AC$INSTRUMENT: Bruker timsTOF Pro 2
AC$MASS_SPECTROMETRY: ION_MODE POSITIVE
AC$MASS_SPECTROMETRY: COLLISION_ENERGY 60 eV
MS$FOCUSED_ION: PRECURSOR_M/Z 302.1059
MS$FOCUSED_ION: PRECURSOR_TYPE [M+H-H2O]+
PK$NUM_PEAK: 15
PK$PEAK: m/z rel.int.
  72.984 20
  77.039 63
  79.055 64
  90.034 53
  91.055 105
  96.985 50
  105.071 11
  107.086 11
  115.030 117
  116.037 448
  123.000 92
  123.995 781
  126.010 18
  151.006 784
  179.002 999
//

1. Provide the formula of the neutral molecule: C16H18ClN3O2
2. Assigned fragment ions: 179.002 C8H4ClN2O+; 151.006 C7H4ClN2+; 116.037 C7H4N2+
3. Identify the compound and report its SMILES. O=C(NCC1(C2(O)CCC2)CC1)c1cnn2cccc(Cl)c12
